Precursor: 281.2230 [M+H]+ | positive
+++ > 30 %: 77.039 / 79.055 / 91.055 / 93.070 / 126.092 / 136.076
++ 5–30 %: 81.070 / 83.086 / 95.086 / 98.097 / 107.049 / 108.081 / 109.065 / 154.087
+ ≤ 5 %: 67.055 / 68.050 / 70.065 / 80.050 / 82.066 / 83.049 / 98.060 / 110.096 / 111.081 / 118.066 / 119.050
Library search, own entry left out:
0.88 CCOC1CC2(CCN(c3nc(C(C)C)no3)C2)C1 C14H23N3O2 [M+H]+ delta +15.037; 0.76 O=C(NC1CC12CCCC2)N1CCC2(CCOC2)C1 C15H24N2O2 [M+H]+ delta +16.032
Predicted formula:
C16H28N2O2
Predicted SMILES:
CCOC1CC2(CCN(C(=O)N3CCCCC3C)C2)C1
Which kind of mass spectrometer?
Bruker timsTOF Pro 2
Which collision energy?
40 eV
CCS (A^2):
170.9
